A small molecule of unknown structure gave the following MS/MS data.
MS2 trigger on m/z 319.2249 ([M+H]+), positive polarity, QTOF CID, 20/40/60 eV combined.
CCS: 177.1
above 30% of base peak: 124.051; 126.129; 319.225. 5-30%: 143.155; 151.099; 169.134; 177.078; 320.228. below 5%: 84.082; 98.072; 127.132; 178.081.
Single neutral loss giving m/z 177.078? C8H18N2. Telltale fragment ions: 84.082 = tetrahydropyridinium (piperidine type). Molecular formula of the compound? C16H26N6O. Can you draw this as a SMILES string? CCCN1CCC(NC(=O)Nc2cc(C)n(CCC#N)n2)CC1. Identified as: 3-[1-(2-cyanoethyl)-5-methyl-1H-pyrazol-3-yl]-1-(1-propylpiperidin-4-yl)urea.
